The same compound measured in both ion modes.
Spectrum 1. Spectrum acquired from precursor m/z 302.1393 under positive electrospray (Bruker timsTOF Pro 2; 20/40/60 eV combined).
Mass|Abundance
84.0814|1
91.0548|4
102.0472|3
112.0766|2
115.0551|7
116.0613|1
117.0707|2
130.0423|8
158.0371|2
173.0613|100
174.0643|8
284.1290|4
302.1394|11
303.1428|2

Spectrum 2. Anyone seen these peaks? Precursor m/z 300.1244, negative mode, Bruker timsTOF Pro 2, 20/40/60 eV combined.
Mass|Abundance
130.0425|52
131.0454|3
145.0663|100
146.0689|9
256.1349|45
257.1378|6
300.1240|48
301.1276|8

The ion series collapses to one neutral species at 301.1320 from 302.1393 as [M+H]+; 301.1317 from 300.1244 as [M-H]-.
Q: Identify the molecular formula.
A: C17H19NO4
Q: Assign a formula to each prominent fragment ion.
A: from the [M-H]- precursor, 256.1349 C16H18NO2-, 145.0663 C10H9O-, 130.0425 C9H6O-
Q: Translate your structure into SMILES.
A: CCc1ccc2occ(C(=O)N3CCCC(C(=O)O)C3)c2c1
